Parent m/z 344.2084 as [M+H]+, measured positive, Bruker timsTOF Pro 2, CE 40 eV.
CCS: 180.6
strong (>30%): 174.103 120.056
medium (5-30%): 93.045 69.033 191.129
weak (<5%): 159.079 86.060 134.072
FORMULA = C18H25N5O2
SMILES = n12ccccc1nnc2C(NC(=O)CCCNC(=O)C1CC1)C(C)C
